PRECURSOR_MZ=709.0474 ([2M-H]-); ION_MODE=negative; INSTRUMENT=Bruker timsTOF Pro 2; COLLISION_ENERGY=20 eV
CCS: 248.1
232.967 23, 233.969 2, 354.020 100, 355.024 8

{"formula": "C15H14ClNO5S"}
